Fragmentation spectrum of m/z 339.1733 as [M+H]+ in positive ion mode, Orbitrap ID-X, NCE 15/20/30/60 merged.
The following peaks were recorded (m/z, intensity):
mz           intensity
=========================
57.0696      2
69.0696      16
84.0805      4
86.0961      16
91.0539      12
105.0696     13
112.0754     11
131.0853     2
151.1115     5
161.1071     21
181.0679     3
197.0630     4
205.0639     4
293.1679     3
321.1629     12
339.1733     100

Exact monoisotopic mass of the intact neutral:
338.1664
Which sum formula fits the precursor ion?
C17H27N2O3S+
Which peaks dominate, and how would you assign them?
321.1629 C17H25N2O2S+, 205.0639 C7H13N2O3S+, 112.0754 C6H10NO+, 86.0961 C5H12N+, 69.0696 C5H9+
Which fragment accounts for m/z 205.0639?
C7H13N2O3S+
Losses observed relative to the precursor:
H2O (water) to 321.1629
Structurally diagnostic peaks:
84.0805 = tetrahydropyridinium (piperidine type); 57.0696 = butyl cation
Molecular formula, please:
C17H26N2O3S
DBE:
6
Which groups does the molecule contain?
amide, sulfonamide, benzene ring, piperidine
SMILES:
CC(C)(C)c1ccc(S(=O)(=O)NCC(=O)N2CCCCC2)cc1
